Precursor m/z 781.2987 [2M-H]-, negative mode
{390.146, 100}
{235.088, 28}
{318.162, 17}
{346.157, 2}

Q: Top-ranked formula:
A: C22H21N3O4
Q: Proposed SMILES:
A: Cc1ccc(-c2nnc(-c3ccc(C(=O)N4CCCCC4C(=O)O)cc3)o2)cc1
Q: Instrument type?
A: Bruker timsTOF Pro 2
Q: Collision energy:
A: 40 eV
Q: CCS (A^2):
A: 283.0
